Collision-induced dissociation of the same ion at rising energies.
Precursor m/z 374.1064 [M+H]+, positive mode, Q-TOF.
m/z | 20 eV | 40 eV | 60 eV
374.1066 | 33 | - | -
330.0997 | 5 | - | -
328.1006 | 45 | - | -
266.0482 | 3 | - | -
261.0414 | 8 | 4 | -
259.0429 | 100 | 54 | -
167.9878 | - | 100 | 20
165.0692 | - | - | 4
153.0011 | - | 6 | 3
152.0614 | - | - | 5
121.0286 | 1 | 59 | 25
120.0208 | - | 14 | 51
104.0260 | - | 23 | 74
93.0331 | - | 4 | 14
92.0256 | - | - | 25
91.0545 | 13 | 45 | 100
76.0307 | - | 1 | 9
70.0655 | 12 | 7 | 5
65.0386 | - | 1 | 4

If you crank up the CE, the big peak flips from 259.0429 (C14H11O3S+) to 91.0545 (C7H7+).
{"formula": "C19H19NO5S", "smiles": "O=C(O)C1CCCN1C(=O)c1ccc(S(=O)(=O)Cc2ccccc2)cc1"}
